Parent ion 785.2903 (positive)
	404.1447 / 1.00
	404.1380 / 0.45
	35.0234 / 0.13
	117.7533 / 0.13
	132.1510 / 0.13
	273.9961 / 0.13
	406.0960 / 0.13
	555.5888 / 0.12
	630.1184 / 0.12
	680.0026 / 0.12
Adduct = [2M+Na]+
Formula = C21H20FN3O3
Name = N-[1-(6-fluoroquinoline-8-carbonyl)piperidin-4-yl]-2-methylfuran-3-carboxamide
Smiles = Cc1occc1C(=O)NC1CCN(C(=O)c2cc(F)cc3cccnc23)CC1
Instrument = Bruker timsTOF Pro 2
Collision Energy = 60 eV
Ccs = 282.6
